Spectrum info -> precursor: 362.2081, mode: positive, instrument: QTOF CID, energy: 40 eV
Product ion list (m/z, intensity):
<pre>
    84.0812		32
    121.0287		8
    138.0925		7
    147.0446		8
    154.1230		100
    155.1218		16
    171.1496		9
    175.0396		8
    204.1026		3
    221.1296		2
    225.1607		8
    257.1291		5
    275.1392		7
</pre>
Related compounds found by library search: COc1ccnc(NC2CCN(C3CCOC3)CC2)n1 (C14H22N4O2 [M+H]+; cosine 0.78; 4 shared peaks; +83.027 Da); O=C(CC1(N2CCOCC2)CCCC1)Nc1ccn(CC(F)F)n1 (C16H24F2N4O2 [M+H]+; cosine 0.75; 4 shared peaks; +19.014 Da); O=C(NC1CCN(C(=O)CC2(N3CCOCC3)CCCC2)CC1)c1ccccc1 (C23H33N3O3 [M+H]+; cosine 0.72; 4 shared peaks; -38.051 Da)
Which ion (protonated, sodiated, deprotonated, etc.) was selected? [M+H]+
Candidate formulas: C19H27N3O4 (+1.8 ppm), C20H23N7 (-1.9 ppm), C13H28N7O3P (+4.7 ppm), C15H23N9O2 (+9.3 ppm); 37 CHNOPSFCl formulas within 10 ppm
Formula: C19H27N3O4
Annotate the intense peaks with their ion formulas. 225.1607 C12H21N2O2+; 175.0396 C10H7O3+; 171.1496 C9H19N2O+; 154.1230 C9H16NO+; 147.0446 C9H7O2+; 138.0925 C8H12NO+; 121.0287 C7H5O2+; 84.0812 C5H10N+
Substructures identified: amide; benzene ring; piperidine
Title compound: 2-[3-(3-butanamidopiperidin-1-yl)-3-oxopropoxy]benzamide
Inferred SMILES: CCCC(=O)NC1CCCN(C(=O)CCOc2ccccc2C(N)=O)C1
